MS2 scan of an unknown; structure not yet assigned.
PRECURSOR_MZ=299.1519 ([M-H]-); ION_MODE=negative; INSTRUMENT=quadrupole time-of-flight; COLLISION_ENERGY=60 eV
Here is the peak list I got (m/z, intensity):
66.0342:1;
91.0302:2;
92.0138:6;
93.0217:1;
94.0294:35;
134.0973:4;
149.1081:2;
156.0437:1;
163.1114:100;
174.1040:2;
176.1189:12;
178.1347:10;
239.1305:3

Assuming [M-H]-, what neutral mass results? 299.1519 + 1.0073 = 300.1592 Da.
26 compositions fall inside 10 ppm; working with C16H20N4O2 (+1.8 ppm; RDBE 9).
Observed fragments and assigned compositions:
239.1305 C14H15N4-, loss of C2H4O2
178.1347 C10H16N3-, loss of C6H3NO2
176.1189 C10H14N3-, loss of C6H5NO2
134.0973 C9H12N-, loss of C7H7N3O2
94.0294 C5H4NO-, loss of C11H15N3O
92.0138 C5H2NO-, loss of C11H17N3O
Pieces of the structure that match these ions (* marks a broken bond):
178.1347 *Nc1cc(C2CCCCC2)nn1C
176.1189 *Nc1cc(C2CCCCC2)nn1C
94.0294 *c1cccnc1O
92.0138 *c1cccnc1O
The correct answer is N-(3-cyclohexyl-1-methyl-1H-pyrazol-5-yl)-2-hydroxypyridine-3-carboxamide, C16H20N4O2, SMILES Cn1nc(C2CCCCC2)cc1NC(=O)c1cccnc1O.
